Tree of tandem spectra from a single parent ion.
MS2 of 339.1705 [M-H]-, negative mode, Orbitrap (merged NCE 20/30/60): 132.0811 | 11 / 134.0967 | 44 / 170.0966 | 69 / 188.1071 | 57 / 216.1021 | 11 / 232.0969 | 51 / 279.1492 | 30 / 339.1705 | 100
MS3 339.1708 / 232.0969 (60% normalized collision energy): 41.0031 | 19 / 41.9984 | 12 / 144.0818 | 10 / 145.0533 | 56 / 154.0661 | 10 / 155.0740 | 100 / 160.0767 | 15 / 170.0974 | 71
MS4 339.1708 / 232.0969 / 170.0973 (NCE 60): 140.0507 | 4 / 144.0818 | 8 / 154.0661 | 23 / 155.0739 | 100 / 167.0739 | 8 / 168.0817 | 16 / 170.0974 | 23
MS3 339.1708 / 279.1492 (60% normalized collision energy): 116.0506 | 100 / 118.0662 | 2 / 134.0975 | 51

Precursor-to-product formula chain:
C20H23N2O3-, minus C7H9N gives C13H14NO3-, minus CH2O3 gives C12H12N-
C20H23N2O3-, minus C2H4O2 gives C18H19N2O-
- Formula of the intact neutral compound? C20H24N2O3
- Canonical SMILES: CCc1cccc(C)c1NC(=O)CC(NCc1ccccc1)C(=O)O
- Exam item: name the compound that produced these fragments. 2-(benzylamino)-4-((2-ethyl-6-methylphenyl)amino)-4-oxobutanoic acid
